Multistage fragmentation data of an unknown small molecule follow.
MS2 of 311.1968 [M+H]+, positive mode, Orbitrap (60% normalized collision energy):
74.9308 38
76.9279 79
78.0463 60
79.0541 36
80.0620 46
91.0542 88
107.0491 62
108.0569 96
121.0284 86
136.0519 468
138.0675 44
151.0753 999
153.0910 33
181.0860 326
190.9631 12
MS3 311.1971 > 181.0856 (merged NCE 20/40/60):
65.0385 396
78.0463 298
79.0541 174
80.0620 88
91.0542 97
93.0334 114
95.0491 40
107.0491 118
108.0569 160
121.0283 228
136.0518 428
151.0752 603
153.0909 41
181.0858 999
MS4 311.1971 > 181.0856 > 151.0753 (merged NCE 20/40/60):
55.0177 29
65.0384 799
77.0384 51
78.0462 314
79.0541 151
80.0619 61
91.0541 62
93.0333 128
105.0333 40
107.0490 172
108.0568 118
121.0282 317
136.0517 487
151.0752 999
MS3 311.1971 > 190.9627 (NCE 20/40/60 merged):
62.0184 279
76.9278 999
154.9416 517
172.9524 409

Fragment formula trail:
C16H27N2O4+ -(C6H14N2O)-> C10H13O3+ -(CH2O)-> C9H11O2+
What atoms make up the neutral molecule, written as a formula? C16H26N2O4. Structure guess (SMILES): COc1cc(OC)c(OC)cc1CNCCN1CCOCC1.
